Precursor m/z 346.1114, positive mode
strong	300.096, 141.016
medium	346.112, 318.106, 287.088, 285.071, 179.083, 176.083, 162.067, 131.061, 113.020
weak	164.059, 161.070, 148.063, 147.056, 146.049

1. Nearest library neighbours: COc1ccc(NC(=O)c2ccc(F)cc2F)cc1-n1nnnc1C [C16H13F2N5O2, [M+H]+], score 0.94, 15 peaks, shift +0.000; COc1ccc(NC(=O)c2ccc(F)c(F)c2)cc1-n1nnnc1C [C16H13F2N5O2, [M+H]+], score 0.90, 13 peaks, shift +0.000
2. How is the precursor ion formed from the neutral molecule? [M+H]+
3. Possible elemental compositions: C11H25ClN3O3PS (-0.4 ppm), C16H13F2N5O2 (+1.1 ppm), C18H19NO4S (+1.9 ppm), C15H18ClF2N3O2 (-4.2 ppm); 75 CHNOPSFCl formulas within 10 ppm
4. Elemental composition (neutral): C16H13F2N5O2
5. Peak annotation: 141.016 C7H3F2O+, 113.020 C6H3F2+
6. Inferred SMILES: c1cc(NC(=O)c2c(F)cccc2F)cc(-n2nnnc2C)c1OC
7. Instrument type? Bruker timsTOF Pro 2
8. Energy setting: stepped 20/40/60 eV
9. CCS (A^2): 259.3
